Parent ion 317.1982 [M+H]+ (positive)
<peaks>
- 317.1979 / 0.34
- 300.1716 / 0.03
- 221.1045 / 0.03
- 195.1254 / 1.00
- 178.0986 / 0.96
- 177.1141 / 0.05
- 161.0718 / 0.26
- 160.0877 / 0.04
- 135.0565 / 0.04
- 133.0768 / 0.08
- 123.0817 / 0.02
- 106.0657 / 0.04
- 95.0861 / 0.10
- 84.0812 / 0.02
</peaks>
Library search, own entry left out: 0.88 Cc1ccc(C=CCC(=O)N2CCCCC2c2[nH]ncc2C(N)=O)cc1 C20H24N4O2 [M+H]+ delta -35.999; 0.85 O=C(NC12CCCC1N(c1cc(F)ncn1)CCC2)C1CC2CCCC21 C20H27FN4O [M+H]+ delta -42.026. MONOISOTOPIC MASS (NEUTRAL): 316.1899. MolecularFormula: C17H24N4O2. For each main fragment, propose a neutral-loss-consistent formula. 195.1254 C9H15N4O+, 178.0986 C9H12N3O+, 177.1141 C9H13N4+, 161.0718 C9H9N2O+, 135.0565 C7H7N2O+, 133.0768 C8H9N2+, 106.0657 C7H8N+, 95.0861 C7H11+. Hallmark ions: 84.0812 = tetrahydropyridinium (piperidine type). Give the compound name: 5-{1-[2-(cyclohex-1-en-1-yl)acetyl]piperidin-2-yl}-1H-pyrazole-4-carboxamide. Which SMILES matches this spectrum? NC(=O)c1cn[nH]c1C1CCCCN1C(=O)CC1=CCCCC1. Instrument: Bruker timsTOF Pro 2. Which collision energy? stepped 20/40/60 eV. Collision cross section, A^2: 176.1.
